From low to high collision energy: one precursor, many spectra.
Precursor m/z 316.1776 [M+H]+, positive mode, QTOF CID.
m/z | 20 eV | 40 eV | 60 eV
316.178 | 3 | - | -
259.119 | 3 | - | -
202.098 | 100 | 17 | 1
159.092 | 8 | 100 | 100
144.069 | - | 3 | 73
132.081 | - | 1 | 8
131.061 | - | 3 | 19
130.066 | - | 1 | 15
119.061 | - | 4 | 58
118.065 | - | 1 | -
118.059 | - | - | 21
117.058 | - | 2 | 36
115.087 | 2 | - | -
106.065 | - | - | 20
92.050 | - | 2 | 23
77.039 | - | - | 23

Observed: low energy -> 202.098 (C11H12N3O+) base peak; high energy -> 159.092 (C10H11N2+) base peak.
{"fragments": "202.098 C11H12N3O+; 159.092 C10H11N2+; 144.069 C9H8N2+; 131.061 C8H7N2+; 130.066 C9H8N+; 119.061 C7H7N2+; 77.039 C6H5+", "formula": "C16H21N5O2", "smiles": "CCN1CN(C(=O)NCCc2nn(C)c3ccccc23)CC1=O"}
